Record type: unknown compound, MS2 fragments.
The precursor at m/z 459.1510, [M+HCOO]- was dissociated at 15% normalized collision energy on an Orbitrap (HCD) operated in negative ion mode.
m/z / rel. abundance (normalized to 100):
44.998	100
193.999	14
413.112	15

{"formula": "C19H17F3N8", "smiles": "n1c(N2CCCN(c3ccc4nnc(C(F)(F)F)n4n3)CC2)cnc2ccccc12"}
